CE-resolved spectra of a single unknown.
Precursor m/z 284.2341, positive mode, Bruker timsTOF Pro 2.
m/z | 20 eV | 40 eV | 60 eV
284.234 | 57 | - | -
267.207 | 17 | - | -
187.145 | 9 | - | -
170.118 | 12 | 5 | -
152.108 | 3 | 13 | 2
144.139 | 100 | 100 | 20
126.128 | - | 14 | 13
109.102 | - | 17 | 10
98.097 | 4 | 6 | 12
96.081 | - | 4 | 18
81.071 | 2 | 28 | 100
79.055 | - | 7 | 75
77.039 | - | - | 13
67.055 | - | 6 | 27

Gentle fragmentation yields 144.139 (C8H18NO+) as the main ion, while stronger fragmentation makes 81.071 (C6H9+) the main ion.
Q: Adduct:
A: [M+H]+
Q: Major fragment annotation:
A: 267.207 C15H27N2O2+; 170.118 C9H16NO2+; 152.108 C9H14NO+; 144.139 C8H18NO+; 126.128 C8H16N+; 109.102 C8H13+; 98.097 C6H12N+; 96.081 C6H10N+
Q: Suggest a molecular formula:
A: C15H29N3O2
Q: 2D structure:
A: NCC1CCC(NC(=O)N2CCCC(CCO)CC2)C1
